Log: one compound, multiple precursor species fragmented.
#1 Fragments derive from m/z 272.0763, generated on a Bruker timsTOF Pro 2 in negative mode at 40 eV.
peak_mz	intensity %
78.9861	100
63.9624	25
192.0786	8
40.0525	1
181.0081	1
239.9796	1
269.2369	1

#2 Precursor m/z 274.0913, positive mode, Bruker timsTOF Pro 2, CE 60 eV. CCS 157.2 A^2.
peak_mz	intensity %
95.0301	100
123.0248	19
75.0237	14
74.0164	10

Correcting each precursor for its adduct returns 273.0836 from 272.0763 as [M-H]-, 273.0840 from 274.0913 as [M+H]+.
- Determine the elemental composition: C12H16FNO3S
- Top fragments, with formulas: from the [M-H]- precursor, 78.9861 CH3O2S-; 63.9624 O2S-
- What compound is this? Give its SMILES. CC(C)(CNC(=O)c1cccc(F)c1)S(C)(=O)=O
